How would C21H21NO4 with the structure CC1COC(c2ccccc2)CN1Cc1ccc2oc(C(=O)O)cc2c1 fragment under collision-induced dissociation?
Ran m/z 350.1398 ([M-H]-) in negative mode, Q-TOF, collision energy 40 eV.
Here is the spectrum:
m/z	Abund [%]	ion
306.151	57	C20H20NO2-
131.049	25	C9H7O-
130.042	100	C9H6O-
129.034	38	C9H5O-
107.050	13	C7H7O-
101.040	23	C8H5-
77.040	3	C6H5-
